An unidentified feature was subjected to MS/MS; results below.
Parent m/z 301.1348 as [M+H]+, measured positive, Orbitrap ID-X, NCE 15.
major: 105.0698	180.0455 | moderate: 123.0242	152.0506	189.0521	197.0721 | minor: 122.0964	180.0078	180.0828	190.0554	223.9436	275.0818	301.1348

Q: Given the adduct [M+H]+, what is the neutral mass? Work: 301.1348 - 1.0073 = 300.1275 Da.
Filtering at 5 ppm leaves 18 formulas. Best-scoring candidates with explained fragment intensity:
C17H17FN2O2 +0.4 ppm, 95%
C7H15F3N8O2 +1.7 ppm, 93%
C12H18ClFN6 +3.2 ppm, 95%
C14H18F2N2O3 -3.4 ppm, 95%
Fragment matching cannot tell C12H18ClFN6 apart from C17H17FN2O2; the correct formula is C17H17FN2O2 (+0.4 ppm, RDBE 10).
Key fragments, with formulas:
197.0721 C9H10FN2O2+, loss of C8H8
180.0455 C9H7FNO2+, loss of C8H11N
152.0506 C8H7FNO+, loss of C9H11NO
123.0242 C7H4FO+, loss of C10H14N2O
122.0964 C8H12N+, loss of C9H6FNO2
105.0698 C8H9+, loss of C9H9FN2O2
Bond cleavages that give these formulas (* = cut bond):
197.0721 *NC(=O)CNC(=O)c1cccc(F)c1
180.0455 *C(=O)CNC(=O)c1cccc(F)c1
152.0506 *CNC(=O)c1cccc(F)c1
123.0242 *C(=O)c1cccc(F)c1
Formula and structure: C17H17FN2O2; c1(C(=O)NCC(=O)NC(C)c2ccccc2)cccc(F)c1
